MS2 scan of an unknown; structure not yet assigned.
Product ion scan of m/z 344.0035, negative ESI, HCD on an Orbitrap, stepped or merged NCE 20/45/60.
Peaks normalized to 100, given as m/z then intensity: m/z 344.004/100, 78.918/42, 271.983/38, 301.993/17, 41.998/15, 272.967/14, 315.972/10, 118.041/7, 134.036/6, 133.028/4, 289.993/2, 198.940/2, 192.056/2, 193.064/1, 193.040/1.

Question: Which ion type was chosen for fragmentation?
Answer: [M-H]-
Question: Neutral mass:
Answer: 345.0113
Question: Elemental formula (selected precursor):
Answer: C15H11BrN3O2-
Question: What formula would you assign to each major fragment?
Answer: 301.993 C13H9BrN3O-, 271.983 C12H7BrN3-, 78.918 Br-
Question: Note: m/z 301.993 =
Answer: C13H9BrN3O-
Question: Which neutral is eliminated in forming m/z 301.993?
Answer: C2H2O
Question: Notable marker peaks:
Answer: 78.918 = bromide, 41.998 = cyanate
Question: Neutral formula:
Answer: C15H12BrN3O2
Question: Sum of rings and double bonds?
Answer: 11
Question: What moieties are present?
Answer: amide; lactam; benzene ring; pyridine; aryl bromide
Question: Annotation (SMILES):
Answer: O=C1CCN(C(=O)c2ccc(Br)cc2)c2cnccc2N1
